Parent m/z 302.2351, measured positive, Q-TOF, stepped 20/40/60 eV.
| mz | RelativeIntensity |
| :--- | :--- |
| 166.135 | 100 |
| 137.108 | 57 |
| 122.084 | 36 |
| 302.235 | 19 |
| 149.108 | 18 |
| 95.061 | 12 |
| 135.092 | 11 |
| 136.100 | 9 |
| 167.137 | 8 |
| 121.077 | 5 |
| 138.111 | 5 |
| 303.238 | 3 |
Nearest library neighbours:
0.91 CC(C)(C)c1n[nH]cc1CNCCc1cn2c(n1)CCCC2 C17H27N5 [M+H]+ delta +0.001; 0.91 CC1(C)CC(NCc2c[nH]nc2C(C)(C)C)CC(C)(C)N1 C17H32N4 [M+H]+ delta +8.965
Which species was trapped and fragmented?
[M+H]+
Which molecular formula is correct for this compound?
C17H27N5
Elucidated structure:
Cc1cn2c(n1)C(CNCc1c[nH]nc1C(C)(C)C)CCC2
